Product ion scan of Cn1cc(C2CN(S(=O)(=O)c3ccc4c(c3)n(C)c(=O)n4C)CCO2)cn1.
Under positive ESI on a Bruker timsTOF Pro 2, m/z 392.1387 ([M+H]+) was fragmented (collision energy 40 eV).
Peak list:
83.060 ... 3 (C4H7N2+)
95.061 ... 7 (C5H7N2+)
107.061 ... 8 (C6H7N2+)
109.076 ... 9 (C6H9N2+)
121.077 ... 7 (C7H9N2+)
133.076 ... 6 (C8H9N2+)
136.087 ... 61 (C7H10N3+)
150.103 ... 6 (C8H12N3+)
161.072 ... 100 (C9H9N2O+)
167.106 ... 35
177.067 ... 33
255.124 ... 4
